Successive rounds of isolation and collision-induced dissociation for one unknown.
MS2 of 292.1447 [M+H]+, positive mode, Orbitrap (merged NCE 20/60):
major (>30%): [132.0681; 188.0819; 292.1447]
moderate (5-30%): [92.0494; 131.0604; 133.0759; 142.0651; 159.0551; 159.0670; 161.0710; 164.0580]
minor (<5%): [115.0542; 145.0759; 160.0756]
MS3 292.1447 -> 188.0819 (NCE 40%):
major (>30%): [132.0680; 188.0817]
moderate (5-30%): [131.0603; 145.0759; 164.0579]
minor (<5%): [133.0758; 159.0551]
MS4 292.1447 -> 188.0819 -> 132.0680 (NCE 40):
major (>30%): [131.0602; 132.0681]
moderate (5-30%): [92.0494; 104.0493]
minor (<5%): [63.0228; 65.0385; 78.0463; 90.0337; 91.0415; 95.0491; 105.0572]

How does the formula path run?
C18H18N3O+ -(C8H8)-> C10H10N3O+ -(C2H2NO)-> C8H8N2+
Question: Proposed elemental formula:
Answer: C18H17N3O
Question: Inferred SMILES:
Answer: Cn1cnc2cc(C(=O)N3CCc4ccccc4C3)ccc21
